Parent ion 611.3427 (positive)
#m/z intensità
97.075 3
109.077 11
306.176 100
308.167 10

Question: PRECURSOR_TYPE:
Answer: [2M+H]+
Question: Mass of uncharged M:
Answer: 305.1674
Question: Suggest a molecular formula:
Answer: C15H23N5S
Question: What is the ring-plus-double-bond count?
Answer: 7
Question: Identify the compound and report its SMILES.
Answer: CCn1nccc1CNc1nnc(CC2CCCCC2)s1
Question: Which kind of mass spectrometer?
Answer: Bruker timsTOF Pro 2
Question: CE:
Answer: 40 eV
Question: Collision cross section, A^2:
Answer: 256.3
